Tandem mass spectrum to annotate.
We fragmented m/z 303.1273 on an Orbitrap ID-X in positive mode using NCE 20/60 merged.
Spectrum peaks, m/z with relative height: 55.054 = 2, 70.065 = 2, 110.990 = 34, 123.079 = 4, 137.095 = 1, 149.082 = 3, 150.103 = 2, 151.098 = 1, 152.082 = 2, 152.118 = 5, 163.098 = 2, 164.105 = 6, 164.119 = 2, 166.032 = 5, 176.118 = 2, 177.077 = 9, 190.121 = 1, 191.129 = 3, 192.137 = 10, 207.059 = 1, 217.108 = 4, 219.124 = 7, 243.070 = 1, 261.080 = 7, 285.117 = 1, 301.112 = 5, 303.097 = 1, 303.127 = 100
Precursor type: [M+H]+. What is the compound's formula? C15H18N4OS. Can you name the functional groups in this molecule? amide, aniline nitrogen, pyrrolidine, thiophene, pyrimidine. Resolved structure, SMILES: c1csc(C(=O)Nc2c(C)nc(N3CCCC3)nc2C)c1.
